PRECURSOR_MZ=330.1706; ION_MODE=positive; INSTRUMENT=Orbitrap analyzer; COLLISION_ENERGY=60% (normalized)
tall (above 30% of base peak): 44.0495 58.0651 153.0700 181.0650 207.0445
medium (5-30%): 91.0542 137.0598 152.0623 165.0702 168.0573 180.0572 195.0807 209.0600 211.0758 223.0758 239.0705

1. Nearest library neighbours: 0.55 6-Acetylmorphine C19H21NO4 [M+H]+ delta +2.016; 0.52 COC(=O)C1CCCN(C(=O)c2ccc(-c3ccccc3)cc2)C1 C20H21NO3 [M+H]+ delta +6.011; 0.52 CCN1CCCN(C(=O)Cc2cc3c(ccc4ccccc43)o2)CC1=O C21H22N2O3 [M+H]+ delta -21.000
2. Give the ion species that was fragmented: [M+H]+
3. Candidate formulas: C11H25ClFN5O3 (+1.0 ppm), C10H25FN5O4P (+1.5 ppm), C19H23NO4 (+1.9 ppm), C17H25F2NOS (+2.5 ppm); 16 CHNOPSFCl formulas within 5 ppm
4. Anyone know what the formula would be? C19H23NO4
5. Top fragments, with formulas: 211.0758 C14H11O2+, 195.0807 C14H11O+, 181.0650 C13H9O+, 168.0573 C12H8O+, 153.0700 C12H9+, 137.0598 C8H9O2+, 58.0651 C3H8N+, 44.0495 C2H6N+
6. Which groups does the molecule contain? ketone, phenol, methoxy, tertiary amine, benzene ring, piperidine
7. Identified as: Sinomenine
8. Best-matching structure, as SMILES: COC1=CC2C3Cc4ccc(OC)c(O)c4C2(CCN3C)CC1=O
